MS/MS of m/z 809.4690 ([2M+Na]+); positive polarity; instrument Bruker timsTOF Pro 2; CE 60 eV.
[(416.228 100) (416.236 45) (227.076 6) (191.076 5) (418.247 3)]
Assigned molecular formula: C24H31N3O2
